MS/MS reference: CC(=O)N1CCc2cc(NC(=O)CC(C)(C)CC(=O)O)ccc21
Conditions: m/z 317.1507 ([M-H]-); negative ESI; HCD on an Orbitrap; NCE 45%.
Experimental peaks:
97.0652 | 14; 141.0549 | 2; 175.0868 | 55; 230.1413 | 6; 273.1597 | 100; 317.1490 | 3
